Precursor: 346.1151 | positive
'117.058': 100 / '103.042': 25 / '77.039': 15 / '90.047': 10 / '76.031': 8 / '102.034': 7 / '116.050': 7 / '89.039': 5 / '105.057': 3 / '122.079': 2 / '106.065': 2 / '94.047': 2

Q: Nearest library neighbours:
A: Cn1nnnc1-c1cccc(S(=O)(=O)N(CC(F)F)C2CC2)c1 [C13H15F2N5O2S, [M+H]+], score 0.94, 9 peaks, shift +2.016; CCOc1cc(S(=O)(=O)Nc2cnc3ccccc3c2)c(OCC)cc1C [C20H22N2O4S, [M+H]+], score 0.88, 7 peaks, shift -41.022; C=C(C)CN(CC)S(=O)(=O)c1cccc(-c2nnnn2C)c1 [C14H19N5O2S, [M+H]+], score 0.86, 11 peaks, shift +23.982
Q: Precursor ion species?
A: [M+H]+
Q: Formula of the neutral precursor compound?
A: C13H17F2N5O2S
Q: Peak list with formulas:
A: 77.039 C6H5+
Q: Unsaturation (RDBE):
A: 7
Q: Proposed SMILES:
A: CCCN(CC(F)F)S(=O)(=O)c1cccc(-c2nnnn2C)c1
Q: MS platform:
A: Bruker timsTOF Pro 2
Q: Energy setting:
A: 60 eV
Q: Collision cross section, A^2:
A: 175.6
